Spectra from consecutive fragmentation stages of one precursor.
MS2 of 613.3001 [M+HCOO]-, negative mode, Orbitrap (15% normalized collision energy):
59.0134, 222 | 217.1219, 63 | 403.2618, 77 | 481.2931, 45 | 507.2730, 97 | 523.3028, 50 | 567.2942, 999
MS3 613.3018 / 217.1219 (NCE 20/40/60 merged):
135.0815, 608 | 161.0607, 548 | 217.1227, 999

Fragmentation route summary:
C34H45O10-, minus C20H28O8 gives C14H17O2-
Formula: C33H44O8
Smiles: CC(=O)OC1CC2(C)C(CCC3C4(C)C=CC(=O)C(C)C4C(OC(C)=O)C(=O)C32C)C1=C(CCC=C(C)C)C(=O)O
Name: helvolic acid
Main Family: Trichocomaceae
